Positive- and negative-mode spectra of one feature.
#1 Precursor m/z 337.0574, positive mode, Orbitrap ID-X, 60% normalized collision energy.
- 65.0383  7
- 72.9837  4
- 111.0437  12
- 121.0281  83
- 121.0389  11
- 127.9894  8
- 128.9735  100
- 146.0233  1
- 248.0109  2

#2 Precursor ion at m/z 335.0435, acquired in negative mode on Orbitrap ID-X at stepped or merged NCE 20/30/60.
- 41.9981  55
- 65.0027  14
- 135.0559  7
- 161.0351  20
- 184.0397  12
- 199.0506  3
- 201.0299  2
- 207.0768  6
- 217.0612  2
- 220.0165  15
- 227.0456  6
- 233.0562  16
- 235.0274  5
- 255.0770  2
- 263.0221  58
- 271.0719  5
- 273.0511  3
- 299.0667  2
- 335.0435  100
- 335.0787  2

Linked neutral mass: 336.0501 from 337.0574 as [M+H]+; 336.0508 from 335.0435 as [M-H]-
Q: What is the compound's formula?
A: C15H13ClN2O5
Q: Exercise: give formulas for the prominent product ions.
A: from the [M-H]- precursor, 263.0221 C12H8ClN2O3-; 233.0562 C11H9N2O4-; 220.0165 C11H7ClNO2-; 161.0351 C8H5N2O2-; 41.9981 CNO-
Q: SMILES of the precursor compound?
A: O=C(O)CCNC(=O)c1ccc(NC(=O)c2ccc(Cl)o2)cc1
Q: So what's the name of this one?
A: 3-{[4-(5-chlorofuran-2-amido)phenyl]formamido}propanoic acid
